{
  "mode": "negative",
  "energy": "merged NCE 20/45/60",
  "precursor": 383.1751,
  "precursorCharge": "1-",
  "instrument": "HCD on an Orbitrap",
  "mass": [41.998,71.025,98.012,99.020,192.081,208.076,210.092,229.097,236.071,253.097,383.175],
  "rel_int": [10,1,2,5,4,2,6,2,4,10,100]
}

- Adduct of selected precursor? [M-H]-
- What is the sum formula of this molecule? C25H24N2O2
- What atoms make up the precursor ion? C25H23N2O2-
- Which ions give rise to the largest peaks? 253.097 C15H13N2O2-, 210.092 C14H12NO-, 41.998 CNO-
- The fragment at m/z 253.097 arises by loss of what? C10H10
- Functional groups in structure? amide; benzene ring
- Identify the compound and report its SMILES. O=C(CNC(=O)c1ccc(-c2ccccc2)cc1)NC1CCCc2ccccc21
